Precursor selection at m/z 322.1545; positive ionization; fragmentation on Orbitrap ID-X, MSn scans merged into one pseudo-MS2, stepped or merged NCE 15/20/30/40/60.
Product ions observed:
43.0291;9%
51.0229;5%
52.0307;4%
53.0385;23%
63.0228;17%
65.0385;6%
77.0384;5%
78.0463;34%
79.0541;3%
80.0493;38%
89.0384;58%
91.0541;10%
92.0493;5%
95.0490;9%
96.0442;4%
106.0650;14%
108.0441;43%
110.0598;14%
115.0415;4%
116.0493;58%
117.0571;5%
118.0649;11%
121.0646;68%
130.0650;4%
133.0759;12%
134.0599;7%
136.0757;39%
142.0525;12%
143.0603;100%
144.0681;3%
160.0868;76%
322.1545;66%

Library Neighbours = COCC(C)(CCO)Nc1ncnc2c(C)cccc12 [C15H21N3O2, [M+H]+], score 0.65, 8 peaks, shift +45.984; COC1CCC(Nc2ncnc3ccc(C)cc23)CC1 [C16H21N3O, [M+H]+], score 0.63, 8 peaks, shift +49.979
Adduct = [M+H]+
Candidate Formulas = C19H19N3O2 (-1.6 ppm), C10H21FN7O2P (-1.9 ppm), C12H24F4NO2P (-2.7 ppm); 17 CHNOPSFCl formulas within 5 ppm
Formula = C19H19N3O2
Fragments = 160.0868 C9H10N3+; 143.0603 C9H7N2+; 121.0646 C8H9O+
Smiles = C(CC(=O)NN=Cc1c[nH]c2ccccc12)c1ccc(OC)cc1
